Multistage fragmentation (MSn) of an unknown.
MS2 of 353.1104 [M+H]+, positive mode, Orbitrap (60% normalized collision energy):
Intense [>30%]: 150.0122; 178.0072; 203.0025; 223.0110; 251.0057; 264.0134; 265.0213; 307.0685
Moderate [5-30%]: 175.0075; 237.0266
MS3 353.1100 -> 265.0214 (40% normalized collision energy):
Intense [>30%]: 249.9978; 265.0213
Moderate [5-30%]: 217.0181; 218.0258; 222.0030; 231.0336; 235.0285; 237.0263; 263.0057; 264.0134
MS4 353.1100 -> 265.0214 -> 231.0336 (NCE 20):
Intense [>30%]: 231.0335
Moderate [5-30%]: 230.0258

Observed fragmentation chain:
C15H21N4O2S2+ -(C5H12O)-> C10H9N4OS2+ -(H2S)-> C10H7N4OS+
1. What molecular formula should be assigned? C15H20N4O2S2
2. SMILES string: CCCCN1CNc2c(C(=O)OCC)sc3nc(SC)nc1c23
